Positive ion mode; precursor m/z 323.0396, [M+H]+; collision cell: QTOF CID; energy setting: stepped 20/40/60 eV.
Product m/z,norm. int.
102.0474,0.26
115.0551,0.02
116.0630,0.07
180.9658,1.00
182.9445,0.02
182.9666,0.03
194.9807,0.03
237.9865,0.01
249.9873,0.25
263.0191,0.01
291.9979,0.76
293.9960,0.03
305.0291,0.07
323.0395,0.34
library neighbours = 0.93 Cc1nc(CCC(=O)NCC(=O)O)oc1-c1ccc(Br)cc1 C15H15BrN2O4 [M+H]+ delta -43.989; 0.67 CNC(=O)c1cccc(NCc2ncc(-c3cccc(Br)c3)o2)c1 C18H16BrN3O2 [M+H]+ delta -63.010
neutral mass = 322.0317
formula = C14H15BrN2O2
groups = amide, benzene ring, aryl bromide
name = 3-[5-(4-bromophenyl)-4-methyl-1,3-oxazol-2-yl]-N-methylpropanamide
smiles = CNC(=O)CCc1nc(C)c(-c2ccc(Br)cc2)o1
